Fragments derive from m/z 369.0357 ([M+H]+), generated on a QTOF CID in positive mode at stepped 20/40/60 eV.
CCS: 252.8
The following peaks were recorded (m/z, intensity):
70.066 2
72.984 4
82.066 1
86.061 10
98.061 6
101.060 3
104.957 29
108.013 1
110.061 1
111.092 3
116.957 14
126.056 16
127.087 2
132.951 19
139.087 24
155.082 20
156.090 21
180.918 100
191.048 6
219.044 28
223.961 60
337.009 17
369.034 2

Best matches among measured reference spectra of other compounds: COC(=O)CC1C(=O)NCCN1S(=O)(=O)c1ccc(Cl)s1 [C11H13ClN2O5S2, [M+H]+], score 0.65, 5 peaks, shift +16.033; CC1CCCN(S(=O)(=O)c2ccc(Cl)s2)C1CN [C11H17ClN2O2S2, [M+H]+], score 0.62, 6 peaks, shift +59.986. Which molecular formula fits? C12H17ClN2O5S2. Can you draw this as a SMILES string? COC(=O)CCCNC(=O)CN(C)S(=O)(=O)c1ccc(Cl)s1.
